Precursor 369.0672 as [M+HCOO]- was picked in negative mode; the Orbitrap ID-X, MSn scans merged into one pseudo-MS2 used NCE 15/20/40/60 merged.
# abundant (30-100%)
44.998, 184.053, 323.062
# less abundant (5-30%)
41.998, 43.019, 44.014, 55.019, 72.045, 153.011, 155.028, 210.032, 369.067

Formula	C15H17ClN2O2S
Fragments	323.062 C15H16ClN2O2S-; 184.053 C9H11ClNO-; 153.011 C8H6ClO-
Neutral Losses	CH2O2 (formic acid from the adduct) to 323.062
Smiles	C(NC(=O)NCCC(O)c1cccc(Cl)c1)c1cccs1
Name	1-(3-(3-chlorophenyl)-3-hydroxypropyl)-3-(thiophen-2-ylmethyl)urea
